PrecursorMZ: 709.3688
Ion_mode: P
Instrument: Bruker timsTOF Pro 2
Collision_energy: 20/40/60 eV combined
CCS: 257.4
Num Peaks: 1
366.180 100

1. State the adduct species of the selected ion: [2M+Na]+
2. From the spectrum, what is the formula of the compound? C19H25N3O3
